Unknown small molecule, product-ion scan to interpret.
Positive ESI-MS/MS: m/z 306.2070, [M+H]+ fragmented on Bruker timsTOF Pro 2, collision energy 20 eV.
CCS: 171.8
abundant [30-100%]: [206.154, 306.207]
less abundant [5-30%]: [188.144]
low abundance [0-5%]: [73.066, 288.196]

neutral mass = 305.1991
precursor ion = C18H28NO3+
fragments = 288.196 C18H26NO2+; 206.154 C13H20NO+; 188.144 C13H18N+; 73.066 C4H9O+
neutral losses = H2O (water) to 288.196
formula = C18H27NO3
rdbe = 6
groups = amide; alcohol; benzene ring; piperidine
smiles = CC(C)(CO)C(=O)N1CCCC(CO)(Cc2ccccc2)C1
